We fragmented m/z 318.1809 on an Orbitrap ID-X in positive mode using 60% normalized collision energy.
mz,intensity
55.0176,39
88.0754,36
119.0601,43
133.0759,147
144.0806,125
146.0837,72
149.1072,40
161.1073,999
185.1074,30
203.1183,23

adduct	[M+H]+
formula	C17H23N3O3
name	3,3-dimethyl-1-[3-(4-morpholinyl)-3-oxopropyl]-3,4-dihydro-2(1H)-quinoxalinone
smiles	CC1(C)Nc2ccccc2N(CCC(=O)N2CCOCC2)C1=O
